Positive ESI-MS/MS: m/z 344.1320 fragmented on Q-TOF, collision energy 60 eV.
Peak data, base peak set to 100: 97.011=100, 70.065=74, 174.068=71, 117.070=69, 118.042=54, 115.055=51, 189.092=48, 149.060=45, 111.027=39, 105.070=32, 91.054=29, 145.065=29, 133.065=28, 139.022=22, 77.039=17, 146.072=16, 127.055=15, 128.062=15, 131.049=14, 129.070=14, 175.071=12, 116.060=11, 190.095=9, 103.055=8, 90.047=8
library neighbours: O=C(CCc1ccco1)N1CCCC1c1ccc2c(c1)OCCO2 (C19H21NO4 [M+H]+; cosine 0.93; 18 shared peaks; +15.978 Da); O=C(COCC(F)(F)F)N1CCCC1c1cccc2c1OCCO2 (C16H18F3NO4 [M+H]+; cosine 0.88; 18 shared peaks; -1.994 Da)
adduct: [M+H]+
candidate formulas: C14H24F3NOS2 (-1.2 ppm), C19H21NO3S (+1.5 ppm), C10H26N5O2PS2 (-5.3 ppm), C19H18FNO4 (+8.0 ppm); 65 CHNOPSFCl formulas within 10 ppm
formula: C19H21NO3S
fragments: 174.068 C11H10O2+, 97.011 C5H5S+, 70.065 C4H8N+
diagnostic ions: 91.054 = benzyl/tropylium, 70.065 = pyrrolinium (proline/pyrrolidine immonium)
smiles: O=C(CCc1ccsc1)N1CCCC1c1cccc2c1OCCO2
